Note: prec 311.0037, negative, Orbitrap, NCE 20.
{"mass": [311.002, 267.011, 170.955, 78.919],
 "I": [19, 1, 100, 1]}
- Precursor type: [M-H]-
- Neutral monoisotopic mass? 312.0110
- Which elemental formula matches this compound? C12H13BrN2O3
- Elemental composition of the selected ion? C12H12BrN2O3-
- Predicted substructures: carboxylic acid; amide; pyridine; aryl bromide
- Can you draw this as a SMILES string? O=C(O)C1CCC(C(=O)Nc2ccc(Br)cn2)C1
